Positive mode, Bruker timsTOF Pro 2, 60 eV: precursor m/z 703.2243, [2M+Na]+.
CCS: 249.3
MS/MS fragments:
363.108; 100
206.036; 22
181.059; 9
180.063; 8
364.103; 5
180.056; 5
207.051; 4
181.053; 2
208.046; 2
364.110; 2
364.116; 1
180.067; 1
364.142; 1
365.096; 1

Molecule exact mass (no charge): 340.1169
Which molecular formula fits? C15H18F2N4OS
Output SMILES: CN(C)c1nc(CNC(=O)NCCc2c(F)cccc2F)cs1
Common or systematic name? 1-[2-(2,6-difluorophenyl)ethyl]-3-{[2-(dimethylamino)-1,3-thiazol-4-yl]methyl}urea
